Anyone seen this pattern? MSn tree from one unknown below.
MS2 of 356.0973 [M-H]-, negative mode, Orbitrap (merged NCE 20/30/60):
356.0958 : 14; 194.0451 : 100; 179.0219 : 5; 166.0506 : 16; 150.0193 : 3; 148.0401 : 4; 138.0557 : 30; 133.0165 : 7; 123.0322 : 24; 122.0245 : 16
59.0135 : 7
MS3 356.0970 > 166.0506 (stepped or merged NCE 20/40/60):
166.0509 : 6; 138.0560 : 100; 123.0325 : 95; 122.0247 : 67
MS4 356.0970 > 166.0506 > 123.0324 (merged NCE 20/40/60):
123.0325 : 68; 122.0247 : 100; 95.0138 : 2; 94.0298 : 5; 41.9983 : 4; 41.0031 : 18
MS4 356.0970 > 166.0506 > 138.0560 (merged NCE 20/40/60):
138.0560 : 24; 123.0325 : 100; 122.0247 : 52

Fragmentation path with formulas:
C15H18NO9- -(C7H10O6)-> C8H8NO3- -(C2H3O)-> C6H5NO2-
C15H18NO9- -(C7H10O6)-> C8H8NO3- -(CO)-> C7H8NO2-
{"formula": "C15H19NO9", "smiles": "COc1ccc2c(c1)OC(OC1OC(CO)C(O)C(O)C1O)C(=O)N2", "name": "(2S,3R,4S,5S,6R)-2-[[(2R)-3-hydroxy-7-methoxy-2H-1,4-benzoxazin-2-yl]oxy]-6-(hydroxymethyl)oxane-3,4,5-triol", "main_family": "Poaceae"}
